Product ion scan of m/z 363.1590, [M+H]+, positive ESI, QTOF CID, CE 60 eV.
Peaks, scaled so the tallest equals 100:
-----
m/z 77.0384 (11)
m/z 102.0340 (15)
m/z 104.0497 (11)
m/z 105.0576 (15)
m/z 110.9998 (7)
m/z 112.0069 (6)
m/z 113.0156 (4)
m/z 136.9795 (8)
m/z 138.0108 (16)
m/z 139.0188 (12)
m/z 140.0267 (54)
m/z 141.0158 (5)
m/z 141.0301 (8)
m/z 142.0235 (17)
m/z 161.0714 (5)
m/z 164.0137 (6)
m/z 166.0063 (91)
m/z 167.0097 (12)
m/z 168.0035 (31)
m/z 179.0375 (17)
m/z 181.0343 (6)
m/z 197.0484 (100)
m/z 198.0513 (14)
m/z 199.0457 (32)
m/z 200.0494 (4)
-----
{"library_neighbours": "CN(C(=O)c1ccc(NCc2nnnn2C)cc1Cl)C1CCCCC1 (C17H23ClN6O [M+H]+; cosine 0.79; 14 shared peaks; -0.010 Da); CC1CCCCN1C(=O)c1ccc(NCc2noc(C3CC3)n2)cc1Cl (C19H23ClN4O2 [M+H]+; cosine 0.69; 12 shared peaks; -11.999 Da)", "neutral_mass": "362.1510", "candidate_formulas": "C21H24F2OS (+0.4 ppm), C18H23ClN4O2 (+2.1 ppm), C10H28Cl2N8S (-4.8 ppm); 87 CHNOPSFCl formulas within 10 ppm", "formula": "C18H23ClN4O2", "diagnostic_ions": "77.0384 = phenyl", "smiles": "N(Cc1nc(C)no1)c1ccc(C(=O)N(C)C2CCCCC2)c(Cl)c1"}
